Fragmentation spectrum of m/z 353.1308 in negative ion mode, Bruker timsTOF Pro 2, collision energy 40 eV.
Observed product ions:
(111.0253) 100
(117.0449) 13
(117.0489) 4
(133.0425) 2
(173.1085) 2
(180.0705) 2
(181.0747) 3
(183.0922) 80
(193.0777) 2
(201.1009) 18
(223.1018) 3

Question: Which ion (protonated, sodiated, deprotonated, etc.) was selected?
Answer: [M-H]-
Question: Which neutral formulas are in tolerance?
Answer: C11H21F2N6O3P (0.0 ppm), C14H27ClN2O4S (+0.2 ppm), C20H19FN2O3 (+0.3 ppm), C13H19FN8OS (-1.6 ppm); 75 CHNOPSFCl formulas within 10 ppm
Question: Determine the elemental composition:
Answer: C20H19FN2O3
Question: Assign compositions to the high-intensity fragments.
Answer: 223.1018 C12H14FNO2-; 183.0922 C12H11N2-; 117.0449 C7H5N2-; 111.0253 C6H4FO-
Question: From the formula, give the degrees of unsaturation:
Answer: 12
Question: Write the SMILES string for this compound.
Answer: O=C(COc1ccccc1F)N1c2ccccc2NC(=O)C12CCCC2
